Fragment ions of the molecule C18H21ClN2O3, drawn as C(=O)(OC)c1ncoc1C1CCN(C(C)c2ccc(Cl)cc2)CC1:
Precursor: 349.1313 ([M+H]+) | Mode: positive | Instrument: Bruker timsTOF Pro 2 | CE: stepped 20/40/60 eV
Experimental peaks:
m/z 77.040 9.2 C6H5+, 103.055 45.4 C8H7+, 106.066 6.6 C7H8N+, 139.032 100.0 C8H8Cl+, 161.072 8.2, 179.083 16.0, 211.109 62.1, 349.132 21.2 C18H22ClN2O3+.
